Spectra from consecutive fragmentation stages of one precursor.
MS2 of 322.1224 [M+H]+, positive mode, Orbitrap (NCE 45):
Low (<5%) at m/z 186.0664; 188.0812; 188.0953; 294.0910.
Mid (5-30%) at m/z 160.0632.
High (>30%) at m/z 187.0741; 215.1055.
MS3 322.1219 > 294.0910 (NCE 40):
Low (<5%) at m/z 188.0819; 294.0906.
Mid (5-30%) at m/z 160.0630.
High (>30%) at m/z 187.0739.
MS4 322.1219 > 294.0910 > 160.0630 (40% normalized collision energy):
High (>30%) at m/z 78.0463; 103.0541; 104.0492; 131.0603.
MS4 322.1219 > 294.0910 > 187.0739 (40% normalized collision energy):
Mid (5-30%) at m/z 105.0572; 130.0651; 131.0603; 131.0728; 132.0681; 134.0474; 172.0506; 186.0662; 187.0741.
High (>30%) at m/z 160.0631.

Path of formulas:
C15H20N3O3S+ -(C2H4)-> C13H16N3O3S+ -(C3H7O2S)-> C10H9N3O+
1. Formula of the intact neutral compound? C15H19N3O3S
2. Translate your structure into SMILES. CCCS(=O)(=O)Nc1cccc(-c2ccc(OCC)nn2)c1
